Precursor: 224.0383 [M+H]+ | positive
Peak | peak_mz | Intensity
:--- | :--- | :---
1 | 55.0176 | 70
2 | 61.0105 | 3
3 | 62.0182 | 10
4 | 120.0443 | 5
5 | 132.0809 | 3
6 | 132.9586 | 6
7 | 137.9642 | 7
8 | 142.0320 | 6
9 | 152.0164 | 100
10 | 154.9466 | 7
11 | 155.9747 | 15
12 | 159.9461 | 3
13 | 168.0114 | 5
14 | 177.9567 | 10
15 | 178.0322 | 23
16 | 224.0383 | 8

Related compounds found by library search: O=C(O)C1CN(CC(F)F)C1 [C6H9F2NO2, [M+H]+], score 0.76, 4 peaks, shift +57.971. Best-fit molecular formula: C10H9NO3S. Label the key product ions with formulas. 178.0322 C9H8NOS+, 152.0164 C7H6NOS+, 55.0176 C3H3O+. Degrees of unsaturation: 7. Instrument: Orbitrap ID-X. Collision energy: 30% (normalized).
